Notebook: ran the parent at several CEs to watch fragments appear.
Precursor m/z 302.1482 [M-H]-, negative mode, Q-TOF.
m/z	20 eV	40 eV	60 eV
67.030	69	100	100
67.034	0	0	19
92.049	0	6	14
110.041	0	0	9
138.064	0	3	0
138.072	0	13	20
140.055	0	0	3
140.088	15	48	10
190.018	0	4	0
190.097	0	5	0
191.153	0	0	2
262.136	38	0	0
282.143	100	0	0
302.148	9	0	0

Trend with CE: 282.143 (C14H18F2N3O-) dominant early, 67.030 (C3H3N2-) dominant late.
fragments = 282.143 C14H18F2N3O-; 262.136 C14H17FN3O-; 140.088 C8H11FN-; 138.072 C8H9FN-; 92.049 C6H6N-; 67.030 C3H3N2-
formula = C14H20F3N3O
smiles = C(CC(=O)NC1CCCCC1CC(F)(F)F)n1cccn1
